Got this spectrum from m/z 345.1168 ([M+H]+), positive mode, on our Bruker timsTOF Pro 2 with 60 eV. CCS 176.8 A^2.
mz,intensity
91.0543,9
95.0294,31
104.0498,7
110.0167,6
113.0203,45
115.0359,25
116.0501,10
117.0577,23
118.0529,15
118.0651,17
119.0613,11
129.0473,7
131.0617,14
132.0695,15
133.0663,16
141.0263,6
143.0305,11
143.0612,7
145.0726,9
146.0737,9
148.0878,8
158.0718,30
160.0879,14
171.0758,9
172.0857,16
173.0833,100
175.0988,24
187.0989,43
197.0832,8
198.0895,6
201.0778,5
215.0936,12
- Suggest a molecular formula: C17H14F2N4O2
- Output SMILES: Cn1cnnc1-c1ccccc1NC(=O)COc1ccc(F)cc1F
